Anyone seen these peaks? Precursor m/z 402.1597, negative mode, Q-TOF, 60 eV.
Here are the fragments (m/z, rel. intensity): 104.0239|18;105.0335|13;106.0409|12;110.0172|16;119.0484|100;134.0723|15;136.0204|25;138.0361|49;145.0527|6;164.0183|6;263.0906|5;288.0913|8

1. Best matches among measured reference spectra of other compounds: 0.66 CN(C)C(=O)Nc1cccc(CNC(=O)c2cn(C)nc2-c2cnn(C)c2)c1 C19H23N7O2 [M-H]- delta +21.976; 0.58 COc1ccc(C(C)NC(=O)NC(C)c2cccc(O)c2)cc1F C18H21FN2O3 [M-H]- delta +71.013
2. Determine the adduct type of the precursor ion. [M+HCOO]-
3. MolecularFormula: C18H20FN5O2
4. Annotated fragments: 138.0361 C7H5FNO-, 136.0204 C7H3FNO-, 119.0484 C8H7O-
5. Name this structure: N-[(4-ethoxy-3-fluorophenyl)methyl]-1,1'-dimethyl-1H,1'H-[3,4'-bipyrazole]-4-carboxamide
6. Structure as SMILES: CCOc1ccc(CNC(=O)c2cn(C)nc2-c2cnn(C)c2)cc1F
